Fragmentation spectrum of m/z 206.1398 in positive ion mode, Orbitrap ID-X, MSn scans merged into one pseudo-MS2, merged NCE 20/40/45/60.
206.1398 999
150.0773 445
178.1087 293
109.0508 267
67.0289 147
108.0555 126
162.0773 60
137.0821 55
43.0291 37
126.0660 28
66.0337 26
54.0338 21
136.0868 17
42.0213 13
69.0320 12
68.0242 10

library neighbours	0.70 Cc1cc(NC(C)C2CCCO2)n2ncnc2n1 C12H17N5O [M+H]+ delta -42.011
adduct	[M+H]+
formula	C10H15N5
precursor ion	C10H16N5+
fragments	178.1087 C8H12N5+, 162.0773 C7H8N5+, 150.0773 C6H8N5+
neutral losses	C2H4 (ethylene) to 178.1087
class	Organoheterocyclic compounds > Triazolopyrimidines
smiles	c1nc2nc(C)cc(N(CC)CC)n2n1
name	trapidil
